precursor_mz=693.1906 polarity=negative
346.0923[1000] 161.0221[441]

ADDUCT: [2M-H]-
NEUTRAL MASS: 347.0981
FORMULA: C15H16F3NO5
FRAGMENTS: 161.0221 C7H4F3O-
SMILES: CC(Oc1ccccc1C(F)(F)F)C(=O)N1CCOC(C(=O)O)C1
INSTRUMENT: Bruker timsTOF Pro 2
COLLISION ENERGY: stepped 20/40/60 eV
CCS: 242.8
